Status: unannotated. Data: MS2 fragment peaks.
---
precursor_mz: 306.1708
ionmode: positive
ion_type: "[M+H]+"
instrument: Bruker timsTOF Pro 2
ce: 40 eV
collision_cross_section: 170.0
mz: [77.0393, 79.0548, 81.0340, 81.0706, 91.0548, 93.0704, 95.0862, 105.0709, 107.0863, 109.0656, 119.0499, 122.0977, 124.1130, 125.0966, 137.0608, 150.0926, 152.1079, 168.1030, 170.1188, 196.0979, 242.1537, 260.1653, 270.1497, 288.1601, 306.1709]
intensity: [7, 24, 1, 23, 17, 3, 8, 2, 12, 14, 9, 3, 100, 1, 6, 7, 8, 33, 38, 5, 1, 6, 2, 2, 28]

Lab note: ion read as [M+H]+, so M = 306.1708 - 1.0073 = 305.1635 Da.
10 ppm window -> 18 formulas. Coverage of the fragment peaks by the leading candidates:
C17H23NO4 +2.7 ppm, 99%
C11H24N5O3P +6.1 ppm, 97%
C10H20FN7O3 +7.7 ppm, 97%
Result: C17H23NO4 (+2.7 ppm, RDBE 7). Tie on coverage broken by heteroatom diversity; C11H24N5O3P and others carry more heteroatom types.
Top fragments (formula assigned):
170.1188 C9H16NO2+, loss of C8H8O2
168.1030 C9H14NO2+, loss of C8H10O2
124.1130 C8H14N+, loss of C9H10O4
119.0499 C8H7O+, loss of C9H17NO3
109.0656 C7H9O+, loss of C10H15NO3
107.0863 C8H11+, loss of C9H13NO4
91.0548 C7H7+, loss of C10H17NO4
81.0706 C6H9+, loss of C11H15NO4
79.0548 C6H7+, loss of C11H17NO4
Putative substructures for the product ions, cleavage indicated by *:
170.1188 *N1CC2CCCCC2(C(=O)O)C1
168.1030 *N1CC2CCCCC2(C(=O)O)C1
124.1130 *N1CC2CCCCC2(*)C1
109.0656 *C1CC2OC1C1CC21
In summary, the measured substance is C(=O)(O)C12CCCCC1CN(C(=O)C1CC3OC1C1CC31)C2, of composition C17H23NO4.
